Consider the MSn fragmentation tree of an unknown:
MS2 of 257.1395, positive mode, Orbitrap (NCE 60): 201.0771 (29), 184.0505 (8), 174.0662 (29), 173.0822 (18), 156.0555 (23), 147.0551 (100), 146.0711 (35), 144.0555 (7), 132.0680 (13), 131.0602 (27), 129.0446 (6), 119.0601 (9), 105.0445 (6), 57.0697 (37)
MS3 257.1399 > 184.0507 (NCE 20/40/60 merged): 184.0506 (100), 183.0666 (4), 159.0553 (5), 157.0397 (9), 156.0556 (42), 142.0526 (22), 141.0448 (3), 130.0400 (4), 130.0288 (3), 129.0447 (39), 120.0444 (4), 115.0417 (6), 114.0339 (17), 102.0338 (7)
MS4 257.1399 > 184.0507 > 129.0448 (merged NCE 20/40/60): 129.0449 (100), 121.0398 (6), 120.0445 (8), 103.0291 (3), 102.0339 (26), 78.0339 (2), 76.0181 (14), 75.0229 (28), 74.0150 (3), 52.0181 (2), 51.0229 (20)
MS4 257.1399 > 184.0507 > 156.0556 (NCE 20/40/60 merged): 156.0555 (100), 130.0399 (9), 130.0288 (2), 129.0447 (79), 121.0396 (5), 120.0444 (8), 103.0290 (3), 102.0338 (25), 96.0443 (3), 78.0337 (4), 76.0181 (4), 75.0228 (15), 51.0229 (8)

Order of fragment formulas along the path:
C14H17N4O+ -(C4H11N)-> C10H6N3O+ -(C2HNO)-> C8H5N2+
C14H17N4O+ -(C4H11N)-> C10H6N3O+ -(CO)-> C9H6N3+
How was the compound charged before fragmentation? [M+H]+
Predicted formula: C14H16N4O
Structural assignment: CC(C)(C)n1cc(-c2cccc3[nH]c(=O)[nH]c23)cn1
